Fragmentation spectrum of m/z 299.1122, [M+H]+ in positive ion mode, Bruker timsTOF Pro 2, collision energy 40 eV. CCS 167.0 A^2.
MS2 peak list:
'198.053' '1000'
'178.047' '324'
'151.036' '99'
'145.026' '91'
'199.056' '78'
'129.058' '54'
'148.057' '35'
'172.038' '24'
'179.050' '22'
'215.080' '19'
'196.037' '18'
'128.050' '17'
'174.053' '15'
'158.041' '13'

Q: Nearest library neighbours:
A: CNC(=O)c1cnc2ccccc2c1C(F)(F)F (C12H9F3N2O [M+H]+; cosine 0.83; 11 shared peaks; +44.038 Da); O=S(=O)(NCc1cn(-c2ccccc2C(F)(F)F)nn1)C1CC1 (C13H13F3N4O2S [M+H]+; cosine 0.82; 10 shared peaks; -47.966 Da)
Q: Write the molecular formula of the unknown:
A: C13H13F3N4O
Q: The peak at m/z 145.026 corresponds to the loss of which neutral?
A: C6H10N4O
Q: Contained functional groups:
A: amide, benzene ring, trifluoromethyl
Q: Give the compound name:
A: N-({1-[3-(trifluoromethyl)phenyl]-1H-1,2,3-triazol-4-yl}methyl)propanamide
Q: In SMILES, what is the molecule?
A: CCC(=O)NCc1cn(-c2cccc(C(F)(F)F)c2)nn1
